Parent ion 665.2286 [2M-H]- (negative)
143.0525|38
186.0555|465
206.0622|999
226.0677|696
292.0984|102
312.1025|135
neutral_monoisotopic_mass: 333.1176. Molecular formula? C18H17F2NO3. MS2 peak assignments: 292.0984 C18H14NO3-; 206.0622 C11H9FNO2-; 186.0555 C11H8NO2-. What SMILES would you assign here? O=C(NCc1ccc(O)cc1)C1Cc2ccccc2OC1C(F)F. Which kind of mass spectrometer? Bruker timsTOF Pro 2. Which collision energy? 40 eV. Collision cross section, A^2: 243.2.
